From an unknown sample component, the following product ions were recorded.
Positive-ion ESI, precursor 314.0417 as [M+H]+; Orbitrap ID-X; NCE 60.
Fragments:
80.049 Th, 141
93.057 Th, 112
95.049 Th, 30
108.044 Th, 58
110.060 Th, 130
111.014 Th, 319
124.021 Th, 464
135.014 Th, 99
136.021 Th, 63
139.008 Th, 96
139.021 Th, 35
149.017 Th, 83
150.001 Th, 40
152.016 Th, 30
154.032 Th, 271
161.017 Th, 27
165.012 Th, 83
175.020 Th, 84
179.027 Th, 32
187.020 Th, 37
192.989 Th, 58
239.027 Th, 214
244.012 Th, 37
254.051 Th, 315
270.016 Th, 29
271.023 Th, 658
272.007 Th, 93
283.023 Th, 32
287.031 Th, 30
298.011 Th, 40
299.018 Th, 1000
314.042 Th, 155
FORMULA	C15H11N3OS2
SMILES	COc1ccc2nc(Nc3nc4ccccc4s3)sc2c1
